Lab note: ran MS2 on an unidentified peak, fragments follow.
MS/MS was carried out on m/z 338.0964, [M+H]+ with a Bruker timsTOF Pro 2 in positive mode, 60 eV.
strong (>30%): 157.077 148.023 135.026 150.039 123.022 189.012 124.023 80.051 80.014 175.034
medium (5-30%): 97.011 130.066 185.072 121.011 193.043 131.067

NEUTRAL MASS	337.0885
PRECURSOR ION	C18H16N3O2S+
FRAGMENTS	189.012 C9H5N2OS+; 175.034 C9H7N2S+; 130.066 C9H8N+; 97.011 C5H5S+; 80.014 C4H2NO+
FORMULA	C18H15N3O2S
RDBE	13
GROUPS	nitrile; benzene ring; thiophene
SMILES	Cc1ccc(-c2ccc(=O)n(CCOc3ccc(C#N)cc3)n2)s1
